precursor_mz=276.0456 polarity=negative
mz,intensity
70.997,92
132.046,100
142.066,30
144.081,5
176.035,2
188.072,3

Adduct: [M-H]-
Neutral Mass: 277.0521
Formula: C12H11N3O3S
Precursor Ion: C12H10N3O3S-
Fragments: 132.046 C8H6NO-
Groups: carboxylic acid, amide, benzene ring
Smiles: Cc1cc(C(=O)O)ccc1NC(=O)c1snnc1C
Name: 3-methyl-4-(4-methyl-1,2,3-thiadiazole-5-amido)benzoic acid
Instrument: Bruker timsTOF Pro 2
Collision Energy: 40 eV
Ccs: 158.9
